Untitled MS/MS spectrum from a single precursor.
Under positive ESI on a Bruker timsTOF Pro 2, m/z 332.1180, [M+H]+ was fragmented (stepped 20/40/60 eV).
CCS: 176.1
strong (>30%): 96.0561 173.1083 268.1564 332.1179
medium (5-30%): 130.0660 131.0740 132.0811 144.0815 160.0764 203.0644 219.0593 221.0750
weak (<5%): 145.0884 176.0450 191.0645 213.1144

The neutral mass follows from [M+H]+ as 332.1180 - 1.0073 = 331.1107 Da.
Even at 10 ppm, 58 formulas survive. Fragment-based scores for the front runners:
C15H17N5O2S +1.3 ppm, 100%
C12H18FN5O3S -2.2 ppm, 100%
C13H22N3O3PS -3.7 ppm, 100%
C14H22ClN3O2S -4.2 ppm, 90%
C9H19F2N5O4S -5.6 ppm, 96%
Parsimony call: C15H17N5O2S (+1.3 ppm, RDBE 10) beats C12H18FN5O3S, which covers the fragments equally but needs more heteroatom kinds.
So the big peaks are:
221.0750 C11H13N2OS+, loss of C4H5N3O
219.0593 C11H11N2OS+, loss of C4H7N3O
203.0644 C11H11N2S+, loss of C4H7N3O2
173.1083 C11H13N2+, loss of C4H5N3O2S
96.0561 C4H6N3+, loss of C11H12N2O2S
Solution: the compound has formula C15H17N5O2S and SMILES c1(CS(=O)(=O)c2nccn2-c2cc(C)cc(C)c2)ncnn1C.
